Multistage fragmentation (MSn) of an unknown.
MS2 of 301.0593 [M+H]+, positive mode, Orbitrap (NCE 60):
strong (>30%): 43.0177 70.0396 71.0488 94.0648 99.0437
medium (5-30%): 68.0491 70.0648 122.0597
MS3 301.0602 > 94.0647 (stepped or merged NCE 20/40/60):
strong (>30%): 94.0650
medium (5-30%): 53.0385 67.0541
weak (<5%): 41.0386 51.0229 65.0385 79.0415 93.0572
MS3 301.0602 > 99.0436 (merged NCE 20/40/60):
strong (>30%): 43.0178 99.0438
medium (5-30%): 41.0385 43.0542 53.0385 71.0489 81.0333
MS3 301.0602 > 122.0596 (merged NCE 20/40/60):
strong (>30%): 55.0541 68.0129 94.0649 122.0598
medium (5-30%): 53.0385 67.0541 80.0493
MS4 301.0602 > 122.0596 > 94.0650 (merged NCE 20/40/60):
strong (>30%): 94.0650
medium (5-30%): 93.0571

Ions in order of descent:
C10H13N4O5S+ -(C5H6N4O3S)-> C5H7O2+
C10H13N4O5S+ -(C3H5N3O4S)-> C7H8NO+ -(CO)-> C6H8N+
- Molecular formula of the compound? C10H12N4O5S
- Annotation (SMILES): CC1(Cn2ccnn2)C(C(=O)O)N2C(=O)CC2S1(=O)=O
- Best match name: Tazobactam
